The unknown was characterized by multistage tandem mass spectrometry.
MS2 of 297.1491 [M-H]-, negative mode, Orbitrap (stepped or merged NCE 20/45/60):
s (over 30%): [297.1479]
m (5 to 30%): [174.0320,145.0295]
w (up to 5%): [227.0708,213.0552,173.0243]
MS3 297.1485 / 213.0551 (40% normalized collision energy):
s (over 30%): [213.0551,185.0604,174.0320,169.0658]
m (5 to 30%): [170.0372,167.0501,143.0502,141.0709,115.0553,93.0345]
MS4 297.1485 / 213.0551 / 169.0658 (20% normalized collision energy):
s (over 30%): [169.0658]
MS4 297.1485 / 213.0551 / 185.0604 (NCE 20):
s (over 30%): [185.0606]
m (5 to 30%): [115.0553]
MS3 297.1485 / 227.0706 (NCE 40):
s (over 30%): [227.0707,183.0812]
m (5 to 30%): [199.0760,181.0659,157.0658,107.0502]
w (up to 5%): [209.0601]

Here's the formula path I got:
C19H21O3-, minus C6H12 gives C13H9O3-, minus CO2 gives C12H9O-
C19H21O3-, minus C6H12 gives C13H9O3-, minus CO gives C12H9O2-
C19H21O3-, minus C5H10 gives C14H11O3-
1. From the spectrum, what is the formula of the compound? C19H22O3
2. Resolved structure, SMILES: CC(C)=CCCC(C)=CCc1c(O)ccc2ccc(=O)oc12
3. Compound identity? 8-geranylumbelliferone
